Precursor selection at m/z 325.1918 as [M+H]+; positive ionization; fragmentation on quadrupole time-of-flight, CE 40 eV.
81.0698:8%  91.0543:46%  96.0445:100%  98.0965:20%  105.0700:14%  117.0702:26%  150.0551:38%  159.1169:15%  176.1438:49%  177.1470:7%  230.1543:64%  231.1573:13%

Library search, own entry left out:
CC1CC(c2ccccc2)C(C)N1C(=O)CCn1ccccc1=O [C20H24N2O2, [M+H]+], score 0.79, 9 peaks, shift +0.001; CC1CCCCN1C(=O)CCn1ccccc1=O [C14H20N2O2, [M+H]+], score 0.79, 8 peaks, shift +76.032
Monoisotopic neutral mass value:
324.1838
Molecular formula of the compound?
C20H24N2O2
Q: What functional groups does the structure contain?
amide, benzene ring, pyridine, piperidine
Inferred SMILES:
CC1(c2ccccc2)CCCN(C(=O)CCn2ccccc2=O)C1
Assigned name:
1-[3-(3-methyl-3-phenylpiperidin-1-yl)-3-oxopropyl]-1,2-dihydropyridin-2-one
